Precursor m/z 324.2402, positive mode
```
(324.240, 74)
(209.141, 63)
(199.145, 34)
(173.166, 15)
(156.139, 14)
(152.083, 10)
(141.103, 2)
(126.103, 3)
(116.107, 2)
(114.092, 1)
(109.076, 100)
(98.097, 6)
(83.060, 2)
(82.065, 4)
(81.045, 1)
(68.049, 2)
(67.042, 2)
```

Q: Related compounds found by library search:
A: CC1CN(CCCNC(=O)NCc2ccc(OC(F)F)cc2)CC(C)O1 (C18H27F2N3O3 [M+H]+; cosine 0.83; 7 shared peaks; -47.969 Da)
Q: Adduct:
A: [M+H]+
Q: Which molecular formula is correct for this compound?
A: C16H29N5O2
Q: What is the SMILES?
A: CC1CN(C(C)CNC(=O)NCCc2cnn(C)c2)CC(C)O1
Q: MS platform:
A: Bruker timsTOF Pro 2
Q: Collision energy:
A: 20/40/60 eV combined
Q: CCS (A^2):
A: 174.1
